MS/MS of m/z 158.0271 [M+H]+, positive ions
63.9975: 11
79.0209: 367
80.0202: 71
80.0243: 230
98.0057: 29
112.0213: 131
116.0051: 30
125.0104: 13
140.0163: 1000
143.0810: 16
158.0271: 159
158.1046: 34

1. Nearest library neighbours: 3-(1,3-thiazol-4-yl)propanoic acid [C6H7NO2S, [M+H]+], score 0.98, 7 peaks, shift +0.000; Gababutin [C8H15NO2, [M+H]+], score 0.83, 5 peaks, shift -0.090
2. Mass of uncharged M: 157.0197
3. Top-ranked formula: C6H7NO2S
4. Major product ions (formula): 140.0163 C6H6NOS+; 112.0213 C5H6NS+
5. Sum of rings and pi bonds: 4
6. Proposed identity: 3-(2-Thiazolyl)propionic acid
7. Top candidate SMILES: O=C(O)CCc1nccs1
8. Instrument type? Orbitrap ID-X
9. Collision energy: NCE 20%
